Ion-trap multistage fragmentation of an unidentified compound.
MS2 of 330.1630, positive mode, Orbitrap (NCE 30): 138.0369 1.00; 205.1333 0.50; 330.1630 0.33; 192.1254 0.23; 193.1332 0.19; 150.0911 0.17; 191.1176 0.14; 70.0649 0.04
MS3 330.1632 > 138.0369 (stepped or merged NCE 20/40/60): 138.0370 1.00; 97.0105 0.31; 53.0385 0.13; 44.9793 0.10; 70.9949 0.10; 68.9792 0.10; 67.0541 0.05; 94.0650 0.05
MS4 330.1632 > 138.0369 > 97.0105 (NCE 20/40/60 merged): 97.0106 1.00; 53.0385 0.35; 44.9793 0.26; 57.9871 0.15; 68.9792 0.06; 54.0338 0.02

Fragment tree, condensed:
C18H24N3OS+ -(C11H16N2O)-> C7H8NS+ -(C2H3N)-> C5H5S+
What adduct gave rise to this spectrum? [M+H]+. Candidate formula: C18H23N3OS. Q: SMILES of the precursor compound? COc1ccccc1N1CCN(Cc2nc3c(s2)CCC3)CC1.
